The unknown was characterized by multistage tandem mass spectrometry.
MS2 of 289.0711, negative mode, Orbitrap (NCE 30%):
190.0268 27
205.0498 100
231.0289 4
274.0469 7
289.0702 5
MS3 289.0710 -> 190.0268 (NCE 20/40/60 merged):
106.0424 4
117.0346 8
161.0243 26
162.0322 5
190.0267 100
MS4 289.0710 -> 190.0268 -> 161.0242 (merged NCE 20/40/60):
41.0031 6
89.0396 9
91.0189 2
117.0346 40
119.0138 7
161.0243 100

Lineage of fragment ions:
C15H13O6- -(C5H7O2)-> C10H6O4- -(CHO)-> C9H5O3-
{"adduct": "[M-H]-", "formula": "C15H14O6", "class": "Naphthopyrans / Naphthopyranones", "smiles": "COc1cc(O)cc2cc3c(c(O)c12)C(=O)CC(C)(O)O3", "name": "O8-Demethylfonsecin B", "reported_from": "Aspergillus carbonarius, Aspergillus tubingensis, Aspergillus niger and 1 more"}
